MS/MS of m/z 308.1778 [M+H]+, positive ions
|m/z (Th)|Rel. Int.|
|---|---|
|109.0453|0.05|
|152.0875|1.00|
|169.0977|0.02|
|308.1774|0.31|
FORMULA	C16H22FN3O2
SMILES	N1CCCCC(NC(=O)CN(C)Cc2cccc(F)c2)C1=O
NAME	2-{[(3-fluorophenyl)methyl](methyl)amino}-N-(2-oxoazepan-3-yl)acetamide
INSTRUMENT	Bruker timsTOF Pro 2
COLLISION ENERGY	20 eV
CCS	175.2
